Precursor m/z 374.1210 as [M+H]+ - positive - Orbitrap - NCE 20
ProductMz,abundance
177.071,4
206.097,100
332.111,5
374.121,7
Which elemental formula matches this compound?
C20H20FNO3S
What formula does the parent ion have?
C20H21FNO3S+
Fragmentation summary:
332.111 C18H19FNO2S+, 206.097 C12H13FNO+, 177.071 C11H10FO+
Which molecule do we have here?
Prasugrel
Assigned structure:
c1(C(C(=O)C2CC2)N2CCc3sc(OC(C)=O)cc3C2)ccccc1F
